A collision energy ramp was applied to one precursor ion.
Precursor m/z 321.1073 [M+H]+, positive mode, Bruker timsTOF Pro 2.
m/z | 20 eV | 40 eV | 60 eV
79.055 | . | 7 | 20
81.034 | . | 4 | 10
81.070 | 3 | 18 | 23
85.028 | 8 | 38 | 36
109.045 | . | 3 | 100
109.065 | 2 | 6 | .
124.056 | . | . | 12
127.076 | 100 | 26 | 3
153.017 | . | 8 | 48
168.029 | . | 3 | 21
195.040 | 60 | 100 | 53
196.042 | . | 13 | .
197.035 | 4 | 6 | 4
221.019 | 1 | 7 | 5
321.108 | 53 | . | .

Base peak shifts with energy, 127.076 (C7H11O2+) first, then 109.045 (C7H6F+) at the top of the ramp.
FRAGMENTS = 195.040 C9H8FN2S+; 127.076 C7H11O2+; 109.045 C7H6F+; 85.028 C4H5O2+; 81.070 C6H9+; 79.055 C6H7+
FORMULA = C16H17FN2O2S
NAME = N-[4-(3-fluorophenyl)-1,3-thiazol-2-yl]-3-(oxolan-2-yl)propanamide
SMILES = O=C(CCC1CCCO1)Nc1nc(-c2cccc(F)c2)cs1
